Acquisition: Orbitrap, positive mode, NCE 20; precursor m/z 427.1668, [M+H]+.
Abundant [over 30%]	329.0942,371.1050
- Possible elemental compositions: C12H28F2N4O8S (-0.2 ppm), C23H23FN2O5 (+1.0 ppm), C14H28FN6O4PS (-4.5 ppm); 92 CHNOPSFCl formulas within 5 ppm
- Molecular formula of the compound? C23H23FN2O5
- What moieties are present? ester; amide; methoxy; benzene ring; indole; aryl fluoride
- Which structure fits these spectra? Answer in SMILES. COc1ccc2c(c1)c(C(=O)Nc1cc(C(=O)OC(C)(C)C)ccc1F)cn2C(C)=O
- What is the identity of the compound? CBP/p300-IN-1
